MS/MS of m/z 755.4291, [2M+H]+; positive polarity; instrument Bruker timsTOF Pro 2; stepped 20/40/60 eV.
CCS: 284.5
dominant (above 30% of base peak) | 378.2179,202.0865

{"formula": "C23H27N3O2", "fragments": "378.2179 C23H28N3O2+; 202.0865 C12H12NO2+", "smiles": "c1(N2CCN(C(=O)c3ccc(CN4CCCC4=O)cc3)CC2)ccccc1C", "name": "1-({4-[4-(2-methylphenyl)piperazine-1-carbonyl]phenyl}methyl)pyrrolidin-2-one"}
